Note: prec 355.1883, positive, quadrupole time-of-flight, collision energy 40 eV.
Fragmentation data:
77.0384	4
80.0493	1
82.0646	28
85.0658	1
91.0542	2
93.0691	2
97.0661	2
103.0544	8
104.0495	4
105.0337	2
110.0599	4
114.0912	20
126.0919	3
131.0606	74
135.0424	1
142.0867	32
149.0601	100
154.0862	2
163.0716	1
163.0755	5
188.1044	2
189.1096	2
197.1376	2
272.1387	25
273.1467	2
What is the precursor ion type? [M+H]+. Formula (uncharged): C18H22N6O2. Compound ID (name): 1-[(2S,4R)-2-[(3-amino-1H-pyrazol-1-yl)methyl]-4-methoxypyrrolidin-1-yl]-2-(1H-indazol-1-yl)ethan-1-one. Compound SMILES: COC1CC(Cn2ccc(N)n2)N(C(=O)Cn2ncc3ccccc32)C1.
